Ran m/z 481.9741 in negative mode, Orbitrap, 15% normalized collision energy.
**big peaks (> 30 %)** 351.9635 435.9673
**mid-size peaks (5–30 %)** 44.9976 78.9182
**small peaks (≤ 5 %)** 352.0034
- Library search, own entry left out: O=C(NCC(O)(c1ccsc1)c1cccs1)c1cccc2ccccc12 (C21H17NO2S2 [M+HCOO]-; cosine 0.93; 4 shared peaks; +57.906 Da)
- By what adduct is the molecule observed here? [M+HCOO]-
- Formula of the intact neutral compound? C18H16BrNO3S2
- Give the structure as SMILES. c1cc(C(O)(CNC(=O)c2cc(OC)ccc2Br)c2cccs2)cs1
